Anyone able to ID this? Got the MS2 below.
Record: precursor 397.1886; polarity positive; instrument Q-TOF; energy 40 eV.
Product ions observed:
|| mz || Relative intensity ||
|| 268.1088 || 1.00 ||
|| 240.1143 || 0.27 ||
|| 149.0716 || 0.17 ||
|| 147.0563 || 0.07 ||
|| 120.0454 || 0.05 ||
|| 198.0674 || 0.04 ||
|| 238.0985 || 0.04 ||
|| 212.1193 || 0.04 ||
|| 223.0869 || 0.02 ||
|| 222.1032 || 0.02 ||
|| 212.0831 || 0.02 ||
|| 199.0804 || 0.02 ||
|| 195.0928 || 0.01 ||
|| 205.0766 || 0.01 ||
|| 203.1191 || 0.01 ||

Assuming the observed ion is [M+H]+, M is 397.1886 - 1.0073 = 396.1813 Da.
Note: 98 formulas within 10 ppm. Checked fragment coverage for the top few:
C18H25FN4O5 +1.1 ppm, 99%
C12H29N8O3PS -1.9 ppm, 99%
C19H21FN8O -2.3 ppm, 100%
C21H24F4N2O -2.9 ppm, 99%
C21H24N4O4 +4.0 ppm, 100%
Fragment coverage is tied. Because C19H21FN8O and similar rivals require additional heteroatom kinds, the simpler C21H24N4O4 is chosen (+4.0 ppm; RDBE 12).
Sub-formulas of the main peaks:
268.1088 C15H14N3O2+, loss of C6H11NO2
240.1143 C14H14N3O+, loss of C7H11NO3
238.0985 C14H12N3O+, loss of C7H13NO3
212.1193 C13H14N3+, loss of C8H11NO4
198.0674 C11H8N3O+, loss of C10H17NO3
149.0716 C8H9N2O+, loss of C13H16N2O3
147.0563 C8H7N2O+, loss of C13H18N2O3
120.0454 C7H6NO+, loss of C14H19N3O3
Fragment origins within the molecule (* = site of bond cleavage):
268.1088 *C(=O)c1cccc(NC(=O)c2n[nH]c3c2CCCC3)c1
240.1143 *c1cccc(NC(=O)c2n[nH]c3c2CCCC3)c1
238.0985 *c1cccc(NC(=O)c2n[nH]c3c2CCCC3)c1
149.0716 *C(=O)c1n[nH]c2c1CCCC2
Hit: 1-[3-(4,5,6,7-tetrahydro-1H-indazole-3-amido)benzoyl]piperidine-2-carboxylic acid, C21H24N4O4, O=C(O)C1CCCCN1C(=O)c1cccc(NC(=O)c2n[nH]c3c2CCCC3)c1
